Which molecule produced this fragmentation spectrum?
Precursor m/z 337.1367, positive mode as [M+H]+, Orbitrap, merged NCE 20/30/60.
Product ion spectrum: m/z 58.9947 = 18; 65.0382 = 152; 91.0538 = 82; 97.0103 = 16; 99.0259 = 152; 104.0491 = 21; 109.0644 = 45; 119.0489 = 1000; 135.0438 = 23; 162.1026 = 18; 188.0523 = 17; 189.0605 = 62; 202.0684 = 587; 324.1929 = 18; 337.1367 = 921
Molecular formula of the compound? C20H20N2OS
Which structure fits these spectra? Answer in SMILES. Cc1ccc(C(=O)NCCc2sc(-c3ccccc3)nc2C)cc1
Proposed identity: 4-methyl-N-[2-(4-methyl-2-phenyl-1,3-thiazol-5-yl)ethyl]benzamide
